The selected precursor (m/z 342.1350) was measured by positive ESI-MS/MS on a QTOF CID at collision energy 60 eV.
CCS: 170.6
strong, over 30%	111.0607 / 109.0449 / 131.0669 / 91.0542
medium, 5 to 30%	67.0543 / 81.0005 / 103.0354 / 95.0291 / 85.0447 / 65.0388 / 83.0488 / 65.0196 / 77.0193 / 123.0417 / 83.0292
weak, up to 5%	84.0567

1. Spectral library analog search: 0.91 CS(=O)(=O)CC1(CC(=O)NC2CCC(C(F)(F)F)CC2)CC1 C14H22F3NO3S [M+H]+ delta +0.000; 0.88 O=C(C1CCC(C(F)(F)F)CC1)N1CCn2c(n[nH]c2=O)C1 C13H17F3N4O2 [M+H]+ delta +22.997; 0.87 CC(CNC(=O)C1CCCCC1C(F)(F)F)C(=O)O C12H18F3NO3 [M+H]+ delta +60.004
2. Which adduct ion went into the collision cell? [M+H]+
3. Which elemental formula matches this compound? C14H22F3NO3S
4. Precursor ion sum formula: C14H23F3NO3S+
5. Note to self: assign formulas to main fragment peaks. 131.0669 C7H9F2+; 111.0607 C7H8F+; 109.0449 C7H6F+; 81.0005 CH5O2S+; 67.0543 C5H7+
6. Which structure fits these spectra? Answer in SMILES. CS(=O)(=O)CC1(CC(=O)NC2CCCCC2C(F)(F)F)CC1
